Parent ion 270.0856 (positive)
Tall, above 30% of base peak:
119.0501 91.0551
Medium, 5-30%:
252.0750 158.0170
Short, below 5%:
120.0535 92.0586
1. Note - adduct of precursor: [M+H]+
2. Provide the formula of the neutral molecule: C12H10F3N3O
3. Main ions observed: 252.0750 C12H9F3N3+, 158.0170 C5H2F2N3O+, 119.0501 C8H7O+
4. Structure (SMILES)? Cc1ccc(C(=O)Nc2cc(C(F)(F)F)n[nH]2)cc1
5. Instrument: Bruker timsTOF Pro 2
6. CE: 40 eV
7. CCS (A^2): 155.8
